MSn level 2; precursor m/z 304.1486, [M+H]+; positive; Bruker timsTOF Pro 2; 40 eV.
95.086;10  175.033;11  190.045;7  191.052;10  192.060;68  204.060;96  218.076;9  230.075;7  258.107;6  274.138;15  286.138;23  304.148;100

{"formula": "C16H21N3OS", "neutral_losses": "H2O (water) to 286.138; CH2O (formaldehyde) to 274.138", "name": "2-(1-{7-thia-9,11-diazatricyclo[6.4.0.0,2,6]dodeca-1(12),2(6),8,10-tetraen-12-yl}piperidin-2-yl)ethan-1-ol", "smiles": "C1CCCN(c2ncnc3sc4c(c23)CCC4)C1CCO"}
